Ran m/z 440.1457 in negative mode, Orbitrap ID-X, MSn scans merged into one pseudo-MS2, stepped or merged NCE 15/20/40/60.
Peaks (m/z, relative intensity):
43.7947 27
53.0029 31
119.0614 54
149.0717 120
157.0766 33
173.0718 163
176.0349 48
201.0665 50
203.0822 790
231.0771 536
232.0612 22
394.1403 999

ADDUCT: [M+HCOO]-
CANDIDATE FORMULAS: C24H26ClNS (+0.1 ppm), C21H21N3O5 (-1.6 ppm), C13H28ClF2N3O4S (+4.5 ppm); 60 CHNOPSFCl formulas within 5 ppm
FORMULA: C21H21N3O5
PRECURSOR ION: C22H22N3O7-
SMILES: O=C(Nc1cnc2c(c1)COCC2)C1CC(=O)N(c2ccc3c(c2)OCCO3)C1
NAME: 1-(2,3-dihydro-1,4-benzodioxin-6-yl)-5-oxo-N-{5H,7H,8H-pyrano[4,3-b]pyridin-3-yl}pyrrolidine-3-carboxamide
